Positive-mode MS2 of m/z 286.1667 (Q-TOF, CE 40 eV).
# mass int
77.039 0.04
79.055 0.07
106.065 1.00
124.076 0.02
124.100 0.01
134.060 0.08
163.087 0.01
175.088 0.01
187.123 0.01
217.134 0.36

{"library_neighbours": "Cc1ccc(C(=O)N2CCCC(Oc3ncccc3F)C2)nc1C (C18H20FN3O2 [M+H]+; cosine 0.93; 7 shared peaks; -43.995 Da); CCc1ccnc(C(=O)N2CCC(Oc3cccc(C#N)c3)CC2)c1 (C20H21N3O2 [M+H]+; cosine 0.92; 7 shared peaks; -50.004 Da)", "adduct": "[M+H]+", "neutral_mass": "285.1590", "formula": "C15H19N5O", "smiles": "C1CCC(Cn2ccnn2)N1C(=O)c1cc(CC)ccn1"}
